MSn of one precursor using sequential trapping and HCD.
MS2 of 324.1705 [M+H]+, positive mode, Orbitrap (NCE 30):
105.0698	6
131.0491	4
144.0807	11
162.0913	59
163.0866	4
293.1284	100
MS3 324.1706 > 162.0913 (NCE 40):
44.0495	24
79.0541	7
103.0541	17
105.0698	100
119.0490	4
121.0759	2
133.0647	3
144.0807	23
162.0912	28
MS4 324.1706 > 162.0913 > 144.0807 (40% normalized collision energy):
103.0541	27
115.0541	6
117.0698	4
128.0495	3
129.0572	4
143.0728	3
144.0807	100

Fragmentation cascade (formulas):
C19H22N3O2+ -(C9H10N2O)-> C10H12NO+ -(H2O)-> C10H10N+
1. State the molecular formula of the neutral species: C19H21N3O2
2. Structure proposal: CNCCc1ccccc1C(=O)Nc1ccc2c(c1)CCC(=O)N2
